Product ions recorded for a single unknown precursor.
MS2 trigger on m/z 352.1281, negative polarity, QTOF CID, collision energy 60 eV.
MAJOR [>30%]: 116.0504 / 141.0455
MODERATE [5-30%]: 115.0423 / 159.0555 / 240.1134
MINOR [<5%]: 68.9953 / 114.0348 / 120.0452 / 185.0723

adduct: [M-H]-
neutral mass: 353.1351
fragments: 141.0455 C9H5N2-; 116.0504 C8H6N-; 115.0423 C8H5N-
formula: C17H18F3N3O2
smiles: CC(=O)N1CC(NC(=O)c2cccc3[nH]ccc23)CCC1C(F)(F)F
name: N-[1-acetyl-6-(trifluoromethyl)piperidin-3-yl]-1H-indole-4-carboxamide
